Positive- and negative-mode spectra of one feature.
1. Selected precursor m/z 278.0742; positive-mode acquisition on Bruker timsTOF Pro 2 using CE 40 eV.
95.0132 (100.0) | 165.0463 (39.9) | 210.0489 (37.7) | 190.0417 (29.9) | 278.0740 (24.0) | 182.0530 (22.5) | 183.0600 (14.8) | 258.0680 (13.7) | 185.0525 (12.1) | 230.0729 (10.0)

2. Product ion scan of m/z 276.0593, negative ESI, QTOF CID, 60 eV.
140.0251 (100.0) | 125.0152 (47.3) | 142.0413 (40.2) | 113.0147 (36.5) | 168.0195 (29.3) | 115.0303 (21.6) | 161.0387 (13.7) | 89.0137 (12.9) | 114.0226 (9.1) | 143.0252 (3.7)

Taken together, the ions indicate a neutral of 277.0669 from 278.0742 as [M+H]+, 277.0666 from 276.0593 as [M-H]-.
{"formula": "C13H9F2N3O2", "fragments": "from the [M-H]- precursor, 168.0195 C9H2N3O-; 142.0413 C8H4N3-; 140.0251 C8H2N3-; 115.0303 C7H3N2-; 113.0147 C7HN2-", "smiles": "O=C(Nc1ccc2[nH]c(C(F)F)nc2c1)c1ccco1"}
